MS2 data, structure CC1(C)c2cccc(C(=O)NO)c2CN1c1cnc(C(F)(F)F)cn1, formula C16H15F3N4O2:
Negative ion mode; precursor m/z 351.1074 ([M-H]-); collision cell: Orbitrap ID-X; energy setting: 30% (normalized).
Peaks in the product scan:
162.0283  100.0 (C5H3F3N3-), 202.0593  55.1 (C8H7F3N3-), 333.0954  51.9 (C16H12F3N4O-), 318.0721  50.1 (C15H9F3N4O-), 280.1057  44.5 (C14H13F3N3-), 120.0454  28.7 (C7H6NO-), 161.0331  14.9 (C6H4F3N2-), 265.0821  9.6, 351.1046  5.2 (C16H14F3N4O2-), 171.0688  4.4, 160.0125  3.6 (C5HF3N3-), 307.1179  3.0 (C15H14F3N4-)
